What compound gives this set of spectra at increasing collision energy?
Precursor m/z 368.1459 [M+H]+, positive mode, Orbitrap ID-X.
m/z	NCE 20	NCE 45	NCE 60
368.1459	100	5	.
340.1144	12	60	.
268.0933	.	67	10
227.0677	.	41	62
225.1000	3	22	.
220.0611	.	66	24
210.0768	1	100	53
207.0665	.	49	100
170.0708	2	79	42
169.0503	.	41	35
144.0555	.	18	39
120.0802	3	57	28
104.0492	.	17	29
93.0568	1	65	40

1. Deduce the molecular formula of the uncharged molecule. C17H17N7O3
2. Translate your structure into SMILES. CCOC(=O)Cc1nnc2c(N(CC)c3ccccc3)nc3nonc3n12
